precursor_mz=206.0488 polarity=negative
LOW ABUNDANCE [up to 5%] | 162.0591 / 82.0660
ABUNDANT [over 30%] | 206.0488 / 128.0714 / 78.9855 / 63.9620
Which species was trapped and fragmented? [M-H]-
Neutral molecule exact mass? 207.0565
Which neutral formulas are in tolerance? C10H10ClN3 (-1.2 ppm), C8H6FN5O (+2.1 ppm), C7H13NO4S (-2.2 ppm), C5H7F2N5O2 (-3.4 ppm), C8H14FNS2 (+4.4 ppm)
Which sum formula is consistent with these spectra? C7H13NO4S
Key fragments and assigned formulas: 128.0714 C6H10NO2-; 78.9855 CH3O2S-; 63.9620 O2S-
SMILES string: CS(=O)(=O)N1CCCCC1C(=O)O
Instrument: Orbitrap ID-X, MSn scans merged into one pseudo-MS2
Energy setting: merged NCE 20/30/40/60
